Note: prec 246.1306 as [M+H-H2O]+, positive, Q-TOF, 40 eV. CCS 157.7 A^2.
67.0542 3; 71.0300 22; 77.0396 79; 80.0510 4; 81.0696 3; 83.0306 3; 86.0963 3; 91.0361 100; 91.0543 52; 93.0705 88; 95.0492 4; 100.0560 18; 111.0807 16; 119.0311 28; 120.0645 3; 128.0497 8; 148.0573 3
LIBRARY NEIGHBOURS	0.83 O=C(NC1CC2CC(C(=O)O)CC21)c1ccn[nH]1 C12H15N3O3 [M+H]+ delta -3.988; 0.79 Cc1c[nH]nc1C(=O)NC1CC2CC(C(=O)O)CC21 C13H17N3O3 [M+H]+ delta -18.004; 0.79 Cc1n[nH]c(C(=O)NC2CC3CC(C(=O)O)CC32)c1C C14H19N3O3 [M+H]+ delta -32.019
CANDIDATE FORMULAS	C15H21NOS (-1.9 ppm), C12H19F2NO3 (+2.2 ppm), C8H18FN7S (+4.0 ppm); 7 CHNOPSFCl formulas within 10 ppm
FORMULA	C12H19F2NO3
FRAGMENTS	119.0311 C5H5F2O+; 111.0807 C7H11O+; 100.0560 C5H7FN+; 95.0492 C6H7O+; 91.0543 C7H7+; 91.0361 C4H5F2+; 81.0696 C6H9+; 71.0300 C4H4F+
SMILES	CC(C)CC(CNC(=O)C1(C)CC1(F)F)C(=O)O
